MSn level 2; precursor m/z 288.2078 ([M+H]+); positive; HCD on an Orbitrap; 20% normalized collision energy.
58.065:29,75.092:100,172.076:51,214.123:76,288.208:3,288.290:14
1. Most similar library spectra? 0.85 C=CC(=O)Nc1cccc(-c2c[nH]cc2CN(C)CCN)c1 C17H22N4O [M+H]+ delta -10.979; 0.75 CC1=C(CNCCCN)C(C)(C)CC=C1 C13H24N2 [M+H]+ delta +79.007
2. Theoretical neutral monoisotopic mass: 287.1998
3. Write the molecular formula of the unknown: C17H25N3O
4. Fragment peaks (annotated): 214.123 C14H16NO+, 172.076 C11H10NO+, 75.092 C3H11N2+, 58.065 C3H8N+
5. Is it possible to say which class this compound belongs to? Organoheterocyclic compounds > Pyrroles > Substituted pyrroles
6. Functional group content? primary amine; tertiary amine; benzene ring
7. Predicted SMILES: CC(C)Oc1ccc(-c2c[nH]cc2CN(C)CCN)cc1
